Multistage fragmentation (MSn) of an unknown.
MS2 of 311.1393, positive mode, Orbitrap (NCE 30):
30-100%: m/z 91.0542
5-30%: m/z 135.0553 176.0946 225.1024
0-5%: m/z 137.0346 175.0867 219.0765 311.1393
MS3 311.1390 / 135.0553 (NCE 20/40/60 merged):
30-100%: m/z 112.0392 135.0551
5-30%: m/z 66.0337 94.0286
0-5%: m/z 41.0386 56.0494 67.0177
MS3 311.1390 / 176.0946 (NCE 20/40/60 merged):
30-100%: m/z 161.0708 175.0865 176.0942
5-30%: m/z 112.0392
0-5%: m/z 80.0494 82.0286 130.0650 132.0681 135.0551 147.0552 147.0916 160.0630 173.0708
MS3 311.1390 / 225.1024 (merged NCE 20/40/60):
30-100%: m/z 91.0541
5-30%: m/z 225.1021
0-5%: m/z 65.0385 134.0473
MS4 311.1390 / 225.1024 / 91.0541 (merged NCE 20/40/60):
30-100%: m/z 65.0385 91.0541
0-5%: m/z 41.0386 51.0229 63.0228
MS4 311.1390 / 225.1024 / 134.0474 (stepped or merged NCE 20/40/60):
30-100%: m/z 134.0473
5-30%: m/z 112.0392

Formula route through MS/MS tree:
C18H19N2O3+, minus C8H7O2 gives C10H12N2O+
C18H19N2O3+, minus C4H6O2 gives C14H13N2O+, minus C7H6N2O gives C7H7+
adduct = [M+H]+
formula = C18H18N2O3
smiles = Cc1nc2c(OCc3ccccc3)cccn2c(=O)c1CCO
